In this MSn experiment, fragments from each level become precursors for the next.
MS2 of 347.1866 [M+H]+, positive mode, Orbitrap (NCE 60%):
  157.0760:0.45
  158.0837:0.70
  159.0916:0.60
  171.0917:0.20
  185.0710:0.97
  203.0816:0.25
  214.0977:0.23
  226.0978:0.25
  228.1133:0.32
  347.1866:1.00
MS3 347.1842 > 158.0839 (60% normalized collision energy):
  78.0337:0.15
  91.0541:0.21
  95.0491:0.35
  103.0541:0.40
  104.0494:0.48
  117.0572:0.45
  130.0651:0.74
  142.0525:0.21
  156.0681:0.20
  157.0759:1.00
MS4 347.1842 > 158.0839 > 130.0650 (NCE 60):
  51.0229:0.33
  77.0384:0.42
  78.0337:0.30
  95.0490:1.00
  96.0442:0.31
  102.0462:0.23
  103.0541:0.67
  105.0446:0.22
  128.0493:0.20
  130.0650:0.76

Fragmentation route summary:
C21H23N4O+ -(C11H13N2O)-> C10H10N2+ -(CH2N)-> C9H8N+
formula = C21H22N4O
smiles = Cn1cc(-c2ccncc2)cc1C(=O)N1CCN(c2ccccc2)CC1
